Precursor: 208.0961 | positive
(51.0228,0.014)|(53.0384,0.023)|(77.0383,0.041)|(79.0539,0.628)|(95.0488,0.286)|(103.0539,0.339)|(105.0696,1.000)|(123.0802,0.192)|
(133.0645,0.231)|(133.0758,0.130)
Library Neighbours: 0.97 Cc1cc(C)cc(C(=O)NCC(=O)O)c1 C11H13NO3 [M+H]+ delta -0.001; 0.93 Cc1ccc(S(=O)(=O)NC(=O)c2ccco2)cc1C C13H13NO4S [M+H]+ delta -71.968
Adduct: [M+H]+
Candidate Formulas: C5H14N5O2P (+1.5 ppm), C9H15F2NS (-2.4 ppm), C11H13NO3 (-3.5 ppm); 4 CHNOPSFCl formulas within 5 ppm
Formula: C11H13NO3
Fragments: 133.0645 C9H9O+; 105.0696 C8H9+; 103.0539 C8H7+
Smiles: Cc1ccc(C(=O)NCC(=O)O)cc1C
Name: 3,4-Dimethylhippuric acid
Instrument: Orbitrap ID-X
Collision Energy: NCE 60%
